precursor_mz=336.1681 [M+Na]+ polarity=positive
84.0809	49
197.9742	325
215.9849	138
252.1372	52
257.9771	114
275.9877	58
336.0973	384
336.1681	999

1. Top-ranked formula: C18H23N3O2
2. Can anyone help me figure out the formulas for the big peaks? 84.0809 C5H10N+
3. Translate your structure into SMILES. c1ccccc1C(C)CC(=O)NC1(c2noc(C)n2)CCCC1
4. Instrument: Orbitrap ID-X
5. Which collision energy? 20% (normalized)
